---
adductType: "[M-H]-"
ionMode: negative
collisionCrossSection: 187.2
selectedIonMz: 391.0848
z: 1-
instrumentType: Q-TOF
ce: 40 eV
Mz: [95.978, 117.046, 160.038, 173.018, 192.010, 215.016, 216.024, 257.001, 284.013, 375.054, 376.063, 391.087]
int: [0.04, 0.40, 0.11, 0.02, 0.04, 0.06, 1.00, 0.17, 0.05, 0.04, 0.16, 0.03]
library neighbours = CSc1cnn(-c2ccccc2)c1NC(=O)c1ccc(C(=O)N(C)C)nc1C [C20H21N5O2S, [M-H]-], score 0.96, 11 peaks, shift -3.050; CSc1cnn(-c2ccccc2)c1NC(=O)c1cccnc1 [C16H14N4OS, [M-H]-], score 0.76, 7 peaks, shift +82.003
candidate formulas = C18H15F3N4OS (+0.5 ppm), C16H22Cl2F4O2 (-3.1 ppm), C12H14F2N6O7 (+7.3 ppm); 185 CHNOPSFCl formulas within 10 ppm
formula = C18H15F3N4OS
fragments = 376.063 C17H11F3N4OS-, 375.054 C17H10F3N4OS-, 284.013 C11H5F3N3OS-, 216.024 C10H6N3OS-, 160.038 C7H5F3N-, 117.046 C7H5N2-
smiles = CSc1cnn(-c2ccccc2)c1NC(=O)c1ccc(C(F)(F)F)nc1C
name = 2-methyl-N-[4-(methylsulfanyl)-1-phenyl-1H-pyrazol-5-yl]-6-(trifluoromethyl)pyridine-3-carboxamide
